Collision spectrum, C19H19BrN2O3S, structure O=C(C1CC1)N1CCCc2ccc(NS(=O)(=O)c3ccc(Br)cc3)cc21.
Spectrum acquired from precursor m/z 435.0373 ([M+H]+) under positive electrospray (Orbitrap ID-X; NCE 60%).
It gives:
69.0332:26 120.0805:50 121.0883:13 147.0914:49 148.0992:100 157.0760:4 159.0549:3 159.0914:15 175.0864:5 182.9551:3 187.0864:51 187.1230:5 188.0941:7 215.1181:6 218.9110:4 367.0099:3
